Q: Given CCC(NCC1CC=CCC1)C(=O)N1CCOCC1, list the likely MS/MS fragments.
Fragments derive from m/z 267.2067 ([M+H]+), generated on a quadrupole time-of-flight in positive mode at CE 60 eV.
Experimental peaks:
65.0388 14
67.0545 83
70.0653 2
72.0810 26
77.0384 37
79.0544 15
80.0621 12
81.0698 5
88.0751 3
91.0543 33
93.0701 46
95.0857 100
152.1428 3
